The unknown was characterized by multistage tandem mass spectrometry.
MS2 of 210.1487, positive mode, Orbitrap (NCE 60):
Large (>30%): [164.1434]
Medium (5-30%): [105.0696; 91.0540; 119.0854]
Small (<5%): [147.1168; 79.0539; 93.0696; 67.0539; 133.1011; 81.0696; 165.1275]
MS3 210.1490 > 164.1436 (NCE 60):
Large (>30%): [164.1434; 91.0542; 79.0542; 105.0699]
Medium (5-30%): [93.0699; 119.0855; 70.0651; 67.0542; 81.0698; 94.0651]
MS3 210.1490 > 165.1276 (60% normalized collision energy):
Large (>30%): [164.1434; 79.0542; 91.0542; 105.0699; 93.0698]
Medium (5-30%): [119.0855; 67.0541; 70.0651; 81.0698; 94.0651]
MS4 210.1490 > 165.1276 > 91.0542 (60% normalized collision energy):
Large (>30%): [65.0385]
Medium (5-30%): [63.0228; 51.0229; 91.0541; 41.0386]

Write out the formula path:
C12H20NO2+ -(CH2O2)-> C11H18N+
C12H20NO2+ -(CH3NO)-> C11H17O+
Name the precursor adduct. [M+H]+
Candidate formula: C12H19NO2
Please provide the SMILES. NC(C(=O)O)C12CC3CC(CC(C3)C1)C2
